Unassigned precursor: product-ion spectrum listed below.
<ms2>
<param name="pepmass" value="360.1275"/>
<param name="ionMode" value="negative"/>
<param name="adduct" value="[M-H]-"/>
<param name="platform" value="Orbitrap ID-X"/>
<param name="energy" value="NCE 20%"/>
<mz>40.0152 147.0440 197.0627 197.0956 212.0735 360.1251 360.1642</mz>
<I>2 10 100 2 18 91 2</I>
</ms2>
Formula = C19H23NO4S
Smiles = CC(C)(C)c1ccc(S(=O)(=O)NC(Cc2ccccc2)C(=O)O)cc1
